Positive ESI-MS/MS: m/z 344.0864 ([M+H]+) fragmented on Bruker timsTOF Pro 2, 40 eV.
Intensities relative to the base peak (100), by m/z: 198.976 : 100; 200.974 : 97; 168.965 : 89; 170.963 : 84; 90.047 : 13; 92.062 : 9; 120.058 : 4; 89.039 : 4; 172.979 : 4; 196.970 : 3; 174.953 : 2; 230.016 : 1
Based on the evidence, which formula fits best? C15H22BrNO3. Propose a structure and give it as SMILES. c1(OC)cc(Br)ccc1CNCC1(OC)CCOCC1. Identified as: [(4-bromo-2-methoxyphenyl)methyl][(4-methoxyoxan-4-yl)methyl]amine.
